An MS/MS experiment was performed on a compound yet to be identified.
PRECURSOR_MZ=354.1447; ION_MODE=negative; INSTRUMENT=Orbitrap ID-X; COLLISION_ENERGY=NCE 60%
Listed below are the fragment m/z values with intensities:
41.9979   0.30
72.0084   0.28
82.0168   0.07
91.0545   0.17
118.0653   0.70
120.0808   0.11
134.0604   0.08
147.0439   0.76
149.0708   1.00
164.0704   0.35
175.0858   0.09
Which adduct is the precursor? [M-H]-. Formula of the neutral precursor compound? C19H21N3O4. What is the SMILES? C1CCc2nn(CC(=O)NC(Cc3ccccc3)C(=O)O)c(=O)cc2C1.
